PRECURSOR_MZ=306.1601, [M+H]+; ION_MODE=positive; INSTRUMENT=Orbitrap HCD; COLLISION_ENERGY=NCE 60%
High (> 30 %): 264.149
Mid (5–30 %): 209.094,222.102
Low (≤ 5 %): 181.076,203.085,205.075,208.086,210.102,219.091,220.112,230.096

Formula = C19H19N3O
Fragments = 264.149 C17H18N3+; 222.102 C14H12N3+; 209.094 C13H11N3+
Smiles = C1CCCCc2nc(NC(C)=O)c(C#N)c(-c3ccccc3)c21
Name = N-(3-cyano-4-phenyl-6,7,8,9-tetrahydro-5H-cyclohepta[b]pyridin-2-yl)acetamide
